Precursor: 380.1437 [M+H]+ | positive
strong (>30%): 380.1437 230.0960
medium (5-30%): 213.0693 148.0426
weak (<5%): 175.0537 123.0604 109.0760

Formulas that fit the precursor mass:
C18H22FN3O3S (-0.4 ppm), C12H23FN7O2PS (+2.3 ppm), C13H17N9O5 (+3.1 ppm); 53 CHNOPSFCl formulas within 5 ppm
Q: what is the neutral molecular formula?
C18H22FN3O3S
Assigned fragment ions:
230.0960 C9H16N3O2S+; 213.0693 C9H13N2O2S+; 175.0537 C6H11N2O2S+; 148.0426 C5H10NO2S+; 123.0604 C8H8F+
Elucidated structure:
Cn1cc(C2CS(=O)(=O)CCCN2C(=O)CCc2ccccc2F)cn1
MS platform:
Orbitrap ID-X
Which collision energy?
20% (normalized)
